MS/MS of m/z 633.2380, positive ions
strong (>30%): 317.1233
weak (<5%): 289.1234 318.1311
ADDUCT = [2M+H]+
NEUTRAL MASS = 316.1147
FORMULA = C13H15F3N4O2
INSTRUMENT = Bruker timsTOF Pro 2
COLLISION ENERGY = 20 eV
CCS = 231.8
